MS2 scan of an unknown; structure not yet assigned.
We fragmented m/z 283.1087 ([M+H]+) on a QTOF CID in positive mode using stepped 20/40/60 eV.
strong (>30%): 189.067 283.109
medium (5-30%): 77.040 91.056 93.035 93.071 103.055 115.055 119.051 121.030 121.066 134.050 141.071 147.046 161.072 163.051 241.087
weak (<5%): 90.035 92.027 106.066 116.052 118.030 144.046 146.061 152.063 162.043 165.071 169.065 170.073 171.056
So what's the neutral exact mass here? 282.1004. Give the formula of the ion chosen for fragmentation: C16H15N2O3+. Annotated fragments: 189.067 C10H9N2O2+, 121.066 C8H9O+, 91.056 C7H7+. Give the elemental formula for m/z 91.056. C7H7+. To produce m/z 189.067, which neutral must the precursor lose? C6H6O. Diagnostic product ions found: 77.040 = phenyl. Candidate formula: C16H14N2O3. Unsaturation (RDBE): 11. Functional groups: benzene ring. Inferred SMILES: c1ccc(OCCOc2cccc(-c3nnco3)c2)cc1.
